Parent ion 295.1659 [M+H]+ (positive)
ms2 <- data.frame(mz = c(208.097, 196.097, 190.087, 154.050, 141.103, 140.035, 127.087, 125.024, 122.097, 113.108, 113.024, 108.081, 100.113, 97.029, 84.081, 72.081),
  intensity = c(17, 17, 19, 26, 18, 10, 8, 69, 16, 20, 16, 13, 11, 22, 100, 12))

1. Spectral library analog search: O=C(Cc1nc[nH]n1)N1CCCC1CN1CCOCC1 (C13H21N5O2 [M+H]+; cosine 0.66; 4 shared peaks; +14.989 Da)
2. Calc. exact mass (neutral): 294.1580
3. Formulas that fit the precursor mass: C15H28ClFS (+0.7 ppm), C15H22N2O4 (+2.3 ppm), C13H19FN6O (-6.2 ppm), C15H22F4O (-7.0 ppm); 21 CHNOPSFCl formulas within 10 ppm
4. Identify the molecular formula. C15H22N2O4
5. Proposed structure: CC(C)N1C(=O)CN(Cc2cc(=O)c(O)co2)CC1(C)C
6. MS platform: Bruker timsTOF Pro 2
7. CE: 40 eV
8. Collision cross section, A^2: 173.7
